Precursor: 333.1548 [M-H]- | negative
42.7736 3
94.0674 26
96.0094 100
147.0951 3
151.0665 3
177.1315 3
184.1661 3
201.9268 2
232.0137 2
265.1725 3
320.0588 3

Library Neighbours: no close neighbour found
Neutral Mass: 334.1617
Formula: C14H21F3N4O2
Groups: tertiary amine, urea, piperazine, trifluoromethyl
Smiles: CCc1cc(CNC(=O)N2CCN(CC(F)(F)F)C(C)C2)on1
Name: N-[(3-ethyl-1,2-oxazol-5-yl)methyl]-3-methyl-4-(2,2,2-trifluoroethyl)piperazine-1-carboxamide
Instrument: Bruker timsTOF Pro 2
Collision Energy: 60 eV
Ccs: 179.9
